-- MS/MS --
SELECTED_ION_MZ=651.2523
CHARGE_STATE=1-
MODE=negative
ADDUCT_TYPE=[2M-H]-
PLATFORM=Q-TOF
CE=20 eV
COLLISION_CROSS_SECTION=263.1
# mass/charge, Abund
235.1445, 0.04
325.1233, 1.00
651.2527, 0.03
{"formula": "C15H22N2O4S", "rdbe": "6", "smiles": "O=C(NC1(C(=O)O)CCSC1)C1CC(=O)N(C2CCCC2)C1"}
